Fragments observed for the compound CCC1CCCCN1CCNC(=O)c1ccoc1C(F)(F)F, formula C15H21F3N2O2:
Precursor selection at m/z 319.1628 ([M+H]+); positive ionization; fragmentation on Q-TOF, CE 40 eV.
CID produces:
114.1286:0.09; 120.0088:0.30; 140.0151:0.93; 140.1441:0.04; 163.0010:0.45; 166.0306:0.15; 186.0371:0.61; 206.0433:1.00
CCS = 167.4
